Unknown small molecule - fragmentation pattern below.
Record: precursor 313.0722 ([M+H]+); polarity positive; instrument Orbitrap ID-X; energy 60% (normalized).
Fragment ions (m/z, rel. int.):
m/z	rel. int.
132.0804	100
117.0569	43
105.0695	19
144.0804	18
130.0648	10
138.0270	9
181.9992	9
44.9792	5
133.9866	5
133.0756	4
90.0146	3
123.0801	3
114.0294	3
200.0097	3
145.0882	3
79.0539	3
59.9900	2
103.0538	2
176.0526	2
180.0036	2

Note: [M+H]+ assumed; M = 313.0722 - 1.0073 = 312.0649 Da.
Of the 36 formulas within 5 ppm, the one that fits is C13H11F3N4S (-2.3 ppm, RDBE 9).
Peak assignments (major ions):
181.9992 C4H3F3N3S+, loss of C9H9N
144.0804 C10H10N+, loss of C3H2F3N3S
138.0270 C3H3F3N3+, loss of C10H9NS
132.0804 C9H10N+, loss of C4H2F3N3S
130.0648 C9H8N+, loss of C4H4F3N3S
105.0695 C8H9+, loss of C5H3F3N4S
44.9792 CHS+, loss of C12H11F3N4
Product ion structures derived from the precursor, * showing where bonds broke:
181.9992 *CSc1nnc(C(F)(F)F)n1*
144.0804 *CC(=N*)c1ccc(C)cc1C
138.0270 *c1nnc(C(F)(F)F)n1*
132.0804 *N=C(*)c1ccc(C)cc1C
Compound: 6-(2,4-dimethylphenyl)-3-(trifluoromethyl)-7H-[1,2,4]triazolo[3,4-b][1,3,4]thiadiazine. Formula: C13H11F3N4S. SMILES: Cc1ccc(C2=Nn3c(nnc3C(F)(F)F)SC2)c(C)c1.
